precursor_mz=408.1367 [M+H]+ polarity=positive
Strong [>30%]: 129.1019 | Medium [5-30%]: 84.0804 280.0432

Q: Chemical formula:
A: C22H21N3O3S
Q: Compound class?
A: 1-benzothiophenes
Q: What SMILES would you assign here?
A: O=C(Nc1ccccc1C(=O)NC1CCCCNC1=O)c1cc2ccccc2s1
Q: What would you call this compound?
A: ANA-12
Q: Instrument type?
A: Orbitrap ID-X
Q: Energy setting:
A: 20% (normalized)
